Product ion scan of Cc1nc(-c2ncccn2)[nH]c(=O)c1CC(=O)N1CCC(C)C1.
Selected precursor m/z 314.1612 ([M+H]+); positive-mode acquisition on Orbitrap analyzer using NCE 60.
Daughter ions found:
42.034, 0.120 "C2H4N+"
55.018, 0.437 "C3H3O+"
68.049, 0.021 "C4H6N+"
86.096, 0.122 "C5H12N+"
96.044, 1.000 "C5H6NO+"
106.040, 0.023
201.077, 0.277 "C10H9N4O+"
